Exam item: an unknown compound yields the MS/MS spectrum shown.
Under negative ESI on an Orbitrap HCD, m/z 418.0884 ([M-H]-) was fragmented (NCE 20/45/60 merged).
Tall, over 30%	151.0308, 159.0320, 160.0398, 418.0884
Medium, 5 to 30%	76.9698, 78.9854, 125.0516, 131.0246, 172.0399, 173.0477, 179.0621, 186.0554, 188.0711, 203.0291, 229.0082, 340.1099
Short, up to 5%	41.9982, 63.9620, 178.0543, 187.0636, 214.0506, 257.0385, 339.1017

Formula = C19H18FN3O5S
Smiles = Cc1ccc2c(c1)C(=O)N(C(C)C(=O)Nc1ccc(F)c(NS(C)(=O)=O)c1)C2=O
